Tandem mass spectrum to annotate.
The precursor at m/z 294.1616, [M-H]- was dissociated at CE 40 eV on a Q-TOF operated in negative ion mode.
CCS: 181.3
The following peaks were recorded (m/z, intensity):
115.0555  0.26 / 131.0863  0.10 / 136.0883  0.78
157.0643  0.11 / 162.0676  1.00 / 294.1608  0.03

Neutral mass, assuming [M-H]-: 294.1616 + 1.0073 = 295.1689 Da.
15 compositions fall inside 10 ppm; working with C18H21N3O (+1.4 ppm; RDBE 10).
How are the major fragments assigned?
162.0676 C8H8N3O-, loss of C10H12
157.0643 C11H9O-, loss of C7H11N3
136.0883 C7H10N3-, loss of C11H10O
131.0863 C10H11-, loss of C8H9N3O
115.0555 C9H7-, loss of C9H13N3O
Formula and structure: C18H21N3O; Cc1ccccc1C1CC1C(=O)Nc1[nH]nc(C2CC2)c1C
